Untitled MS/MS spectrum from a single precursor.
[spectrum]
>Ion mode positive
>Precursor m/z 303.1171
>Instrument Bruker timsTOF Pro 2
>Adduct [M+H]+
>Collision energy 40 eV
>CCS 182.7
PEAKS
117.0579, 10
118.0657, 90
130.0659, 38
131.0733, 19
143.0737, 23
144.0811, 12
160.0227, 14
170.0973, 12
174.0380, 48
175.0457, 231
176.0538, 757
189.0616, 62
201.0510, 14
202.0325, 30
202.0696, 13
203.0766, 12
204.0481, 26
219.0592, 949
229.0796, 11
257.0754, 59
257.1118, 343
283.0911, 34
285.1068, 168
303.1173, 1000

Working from [M+H]+: M = 303.1171 - 1.0073 = 302.1098 Da.
Q: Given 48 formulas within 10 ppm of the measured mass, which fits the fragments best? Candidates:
C7H20FN6O2PS +2.7 ppm, 98%
C10H17F3N2O5 +2.9 ppm, 89%
C16H18N2O2S +3.1 ppm, 97%
Result: C16H18N2O2S (+3.1 ppm, RDBE 9). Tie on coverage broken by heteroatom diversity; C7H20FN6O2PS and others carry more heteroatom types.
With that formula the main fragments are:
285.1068 C16H17N2OS+, loss of water (H2O)
257.1118 C15H17N2S+, loss of CH2O2
257.0754 C14H13N2OS+, loss of C2H6O
219.0592 C11H11N2OS+, loss of C5H8O
176.0538 C10H10NS+, loss of C6H9NO2
175.0457 C10H9NS+, loss of C6H10NO2
174.0380 C10H8NS+, loss of C6H11NO2
Substructure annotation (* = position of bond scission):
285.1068 *C1CCCC1NC(=O)c1ccc(-c2ccncc2C)s1
257.0754 *CCC(*)NC(=O)c1ccc(-c2ccncc2C)s1
219.0592 *NC(=O)c1ccc(-c2ccncc2C)s1
176.0538 *c1ccc(-c2ccncc2C)s1
All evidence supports C16H18N2O2S with the connectivity Cc1cnccc1-c1ccc(C(=O)NC2CCCC2O)s1.
